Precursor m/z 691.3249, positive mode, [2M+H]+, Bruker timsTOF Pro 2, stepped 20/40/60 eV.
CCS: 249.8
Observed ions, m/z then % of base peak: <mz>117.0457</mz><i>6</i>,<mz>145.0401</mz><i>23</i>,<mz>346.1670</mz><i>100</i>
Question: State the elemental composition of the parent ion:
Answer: C40H39N10O2+
Question: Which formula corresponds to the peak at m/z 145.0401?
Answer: C8H5N2O+
Question: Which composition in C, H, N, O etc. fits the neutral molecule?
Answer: C20H19N5O
Question: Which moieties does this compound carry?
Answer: amide; pyridine; piperidine
Question: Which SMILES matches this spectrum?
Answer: O=C(c1ccc2cc[nH]c2n1)N1CCC(c2c[nH]c3ncccc23)CC1
